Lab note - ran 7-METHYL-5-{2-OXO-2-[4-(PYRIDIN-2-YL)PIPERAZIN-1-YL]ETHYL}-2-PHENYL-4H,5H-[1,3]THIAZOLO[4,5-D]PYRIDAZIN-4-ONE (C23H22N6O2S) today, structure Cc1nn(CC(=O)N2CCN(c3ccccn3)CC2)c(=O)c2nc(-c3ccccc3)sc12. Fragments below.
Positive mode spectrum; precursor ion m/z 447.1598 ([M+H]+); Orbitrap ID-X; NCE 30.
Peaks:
Strong [above 30% of base peak]: 256.0537 [C13H10N3OS+] 284.0489 [C14H10N3O2S+]
Medium [5-30%]: 164.1182 [C9H14N3+]
